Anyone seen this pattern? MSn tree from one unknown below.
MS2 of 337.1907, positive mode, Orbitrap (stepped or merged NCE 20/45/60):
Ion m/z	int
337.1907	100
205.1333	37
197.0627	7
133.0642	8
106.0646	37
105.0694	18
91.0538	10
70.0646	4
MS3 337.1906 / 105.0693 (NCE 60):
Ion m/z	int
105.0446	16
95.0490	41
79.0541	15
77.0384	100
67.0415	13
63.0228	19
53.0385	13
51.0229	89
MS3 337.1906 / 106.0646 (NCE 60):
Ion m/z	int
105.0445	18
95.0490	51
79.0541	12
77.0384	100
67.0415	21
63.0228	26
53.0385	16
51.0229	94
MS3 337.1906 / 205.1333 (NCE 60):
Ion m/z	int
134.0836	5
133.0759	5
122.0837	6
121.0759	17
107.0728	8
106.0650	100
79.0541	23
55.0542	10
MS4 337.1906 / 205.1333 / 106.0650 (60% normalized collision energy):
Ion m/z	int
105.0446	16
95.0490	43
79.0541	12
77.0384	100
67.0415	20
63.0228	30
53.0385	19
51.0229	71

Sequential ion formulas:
C21H25N2O2+, minus C13H16N2O2 gives C8H9+
C21H25N2O2+, minus C14H17NO2 gives C7H8N+
C21H25N2O2+, minus C9H8O gives C12H17N2O+, minus C5H9NO gives C7H8N+
Which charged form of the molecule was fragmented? [M+H]+. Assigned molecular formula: C21H24N2O2. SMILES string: Cc1cc(NC(=O)CCc2ccccc2)ccc1N1CCCCC1=O. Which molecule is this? N-[3-methyl-4-(2-oxopiperidin-1-yl)phenyl]-3-phenylpropanamide.
